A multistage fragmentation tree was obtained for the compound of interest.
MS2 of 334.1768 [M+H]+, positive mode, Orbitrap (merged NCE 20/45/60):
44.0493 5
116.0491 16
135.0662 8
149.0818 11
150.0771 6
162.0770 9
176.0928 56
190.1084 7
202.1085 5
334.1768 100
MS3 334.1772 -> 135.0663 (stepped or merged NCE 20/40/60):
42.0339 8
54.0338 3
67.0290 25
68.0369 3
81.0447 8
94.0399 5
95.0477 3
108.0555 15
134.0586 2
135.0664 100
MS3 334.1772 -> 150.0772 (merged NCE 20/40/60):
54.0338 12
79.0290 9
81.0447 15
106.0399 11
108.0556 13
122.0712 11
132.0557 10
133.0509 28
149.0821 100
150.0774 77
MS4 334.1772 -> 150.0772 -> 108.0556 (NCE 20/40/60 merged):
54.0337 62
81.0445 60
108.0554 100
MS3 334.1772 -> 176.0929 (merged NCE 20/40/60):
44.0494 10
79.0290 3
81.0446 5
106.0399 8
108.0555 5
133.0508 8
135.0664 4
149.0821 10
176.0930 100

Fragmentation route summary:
C18H20N7+ -(C12H13N3)-> C6H7N4+
C18H20N7+ -(C12H12N2)-> C6H8N5+ -(CH2N2)-> C5H6N3+
C18H20N7+ -(C10H10N2)-> C8H10N5+
Question: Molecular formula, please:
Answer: C18H19N7
Question: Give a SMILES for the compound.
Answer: Cn1cnc2ncnc(N3CCN(Cc4ccc(C#N)cc4)CC3)c21
